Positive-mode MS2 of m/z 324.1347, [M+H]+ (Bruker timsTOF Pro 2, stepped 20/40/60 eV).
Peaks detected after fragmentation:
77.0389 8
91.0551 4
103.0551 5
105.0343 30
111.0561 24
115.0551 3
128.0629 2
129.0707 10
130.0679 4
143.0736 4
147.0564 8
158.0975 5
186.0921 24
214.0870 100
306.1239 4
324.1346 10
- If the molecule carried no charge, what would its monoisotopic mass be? 323.1270
- Proposed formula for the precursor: C18H18N3O3+
- Fragment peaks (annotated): 214.0870 C13H12NO2+, 186.0921 C12H12NO+, 147.0564 C8H7N2O+, 111.0561 C5H7N2O+, 77.0389 C6H5+
- What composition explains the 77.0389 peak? C6H5+
- To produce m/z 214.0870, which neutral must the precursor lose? C5H6N2O
- Anything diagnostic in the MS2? 77.0389 = phenyl
- Candidate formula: C18H17N3O3
- What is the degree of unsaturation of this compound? 12
- functional_groups: amide, phenol, benzene ring, pyridine
- Structure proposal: O=C(CCCc1ncc(-c2ccccc2)o1)Nc1cnccc1O
- Name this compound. N-(4-hydroxypyridin-3-yl)-4-(5-phenyl-1,3-oxazol-2-yl)butanamide
